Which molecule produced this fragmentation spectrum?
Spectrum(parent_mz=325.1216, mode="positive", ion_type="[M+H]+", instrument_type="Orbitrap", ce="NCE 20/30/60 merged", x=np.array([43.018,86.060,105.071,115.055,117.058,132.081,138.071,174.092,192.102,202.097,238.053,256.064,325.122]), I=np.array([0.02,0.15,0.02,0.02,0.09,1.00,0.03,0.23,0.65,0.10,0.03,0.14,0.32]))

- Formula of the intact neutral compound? C15H20N2O4S
- SMILES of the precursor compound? CC(=O)N1CCc2cc(C)c(S(=O)(=O)N3CCOCC3)cc21
- Library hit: 1-[5-METHYL-6-(MORPHOLINE-4-SULFONYL)-2,3-DIHYDRO-1H-INDOL-1-YL]ETHAN-1-ONE
